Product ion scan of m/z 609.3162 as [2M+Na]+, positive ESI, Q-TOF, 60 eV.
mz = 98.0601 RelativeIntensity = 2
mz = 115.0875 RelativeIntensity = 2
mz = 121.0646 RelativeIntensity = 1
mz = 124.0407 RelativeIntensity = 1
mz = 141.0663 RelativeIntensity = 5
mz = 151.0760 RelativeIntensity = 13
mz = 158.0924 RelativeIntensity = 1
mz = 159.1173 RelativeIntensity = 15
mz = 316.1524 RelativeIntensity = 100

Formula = C16H23NO4
Fragments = 316.1524 C16H23NNaO4+, 151.0760 C9H11O2+
Groups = amide, methoxy, benzene ring
Smiles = COc1ccc(CNC(=O)C2CCCOC2C)c(OC)c1
